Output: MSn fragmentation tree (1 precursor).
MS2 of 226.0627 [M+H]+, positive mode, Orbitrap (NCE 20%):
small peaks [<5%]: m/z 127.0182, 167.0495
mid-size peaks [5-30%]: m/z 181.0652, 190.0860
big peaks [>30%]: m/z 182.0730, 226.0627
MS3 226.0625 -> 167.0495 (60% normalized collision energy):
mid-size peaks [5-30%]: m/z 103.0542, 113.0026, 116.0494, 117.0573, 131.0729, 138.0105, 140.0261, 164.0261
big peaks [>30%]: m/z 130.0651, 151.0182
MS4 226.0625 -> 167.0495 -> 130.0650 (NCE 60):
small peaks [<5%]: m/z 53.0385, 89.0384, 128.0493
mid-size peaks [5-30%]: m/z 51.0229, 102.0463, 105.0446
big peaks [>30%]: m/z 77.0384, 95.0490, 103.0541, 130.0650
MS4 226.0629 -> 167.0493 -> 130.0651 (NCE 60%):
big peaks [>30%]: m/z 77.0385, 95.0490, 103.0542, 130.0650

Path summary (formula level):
C11H13ClNO2+ -(C2H3O2)-> C9H10ClN+ -(ClH2)-> C9H8N+
C11H13ClNO2+ -(C2H3O2)-> C9H10ClN+ -(ClH2)-> C9H8N+
Chemical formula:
C11H12ClNO2
Deduced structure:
CC1(C)C(C(=O)O)C1c1ccncc1Cl
